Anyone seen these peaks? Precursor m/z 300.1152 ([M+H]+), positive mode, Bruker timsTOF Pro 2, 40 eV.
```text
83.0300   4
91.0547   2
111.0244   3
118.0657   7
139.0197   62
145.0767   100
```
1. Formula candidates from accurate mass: C8H16ClF2N7O (+2.1 ppm), C16H14FN3O2 (+3.1 ppm), C9H11F2N9O (+8.2 ppm); 33 CHNOPSFCl formulas within 10 ppm
2. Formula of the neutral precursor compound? C16H14FN3O2
3. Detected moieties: amide, phenol, benzene ring, imidazole, aryl fluoride
4. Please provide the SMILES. Cc1cccc2[nH]c(CNC(=O)c3ccc(O)cc3F)nc12
